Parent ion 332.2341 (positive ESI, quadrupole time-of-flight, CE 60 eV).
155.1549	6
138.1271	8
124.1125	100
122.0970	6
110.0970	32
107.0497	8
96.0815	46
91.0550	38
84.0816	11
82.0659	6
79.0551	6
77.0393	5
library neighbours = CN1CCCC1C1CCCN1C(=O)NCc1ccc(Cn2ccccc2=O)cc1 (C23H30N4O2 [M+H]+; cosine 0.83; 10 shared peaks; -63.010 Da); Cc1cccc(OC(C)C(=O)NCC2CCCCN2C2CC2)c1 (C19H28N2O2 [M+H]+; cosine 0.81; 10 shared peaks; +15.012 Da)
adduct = [M+H]+
formula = C19H29N3O2
fragments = 138.1271 C9H16N+; 124.1125 C8H14N+; 110.0970 C7H12N+; 107.0497 C7H7O+; 96.0815 C6H10N+; 91.0550 C7H7+; 84.0816 C5H10N+; 82.0659 C5H8N+
diagnostic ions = 91.0550 = benzyl/tropylium; 77.0393 = phenyl
smiles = O(CC)c1ccccc1CNC(=O)N1CCCC1C1CCCN1C
